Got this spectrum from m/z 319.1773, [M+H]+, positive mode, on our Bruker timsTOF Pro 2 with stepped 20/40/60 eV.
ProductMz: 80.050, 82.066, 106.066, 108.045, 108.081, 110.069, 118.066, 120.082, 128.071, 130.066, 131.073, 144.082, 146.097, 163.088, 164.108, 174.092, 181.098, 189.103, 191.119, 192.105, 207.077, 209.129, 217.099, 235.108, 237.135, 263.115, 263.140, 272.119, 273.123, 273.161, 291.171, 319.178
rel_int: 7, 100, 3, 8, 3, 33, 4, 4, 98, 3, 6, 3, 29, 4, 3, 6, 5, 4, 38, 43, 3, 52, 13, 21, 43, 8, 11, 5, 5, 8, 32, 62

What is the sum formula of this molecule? C16H22N4O3. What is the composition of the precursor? C16H23N4O3+. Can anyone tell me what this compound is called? (3S,4R)-3-(4-cyclopropyl-1H-1,2,3-triazol-1-yl)-4-(2-cyclopropylacetamido)cyclopentane-1-carboxylic acid. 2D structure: O=C(CC1CC1)NC1CC(C(=O)O)CC1n1cc(C2CC2)nn1.
